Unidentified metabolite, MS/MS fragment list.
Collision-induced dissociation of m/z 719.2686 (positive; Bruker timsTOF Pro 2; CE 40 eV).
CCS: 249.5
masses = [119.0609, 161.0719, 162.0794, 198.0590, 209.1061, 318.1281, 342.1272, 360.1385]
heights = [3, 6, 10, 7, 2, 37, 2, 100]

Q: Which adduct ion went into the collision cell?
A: [2M+H]+
Q: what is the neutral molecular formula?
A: C18H21N3O3S
Q: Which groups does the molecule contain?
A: lactam, aniline nitrogen, sulfonamide, benzene ring
Q: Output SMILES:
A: CN(C)S(=O)(=O)c1cccc(CN2CCC(=O)Nc3ccccc32)c1
Q: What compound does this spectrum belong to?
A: N,N-dimethyl-3-[(4-oxo-2,3,4,5-tetrahydro-1H-1,5-benzodiazepin-1-yl)methyl]benzene-1-sulfonamide
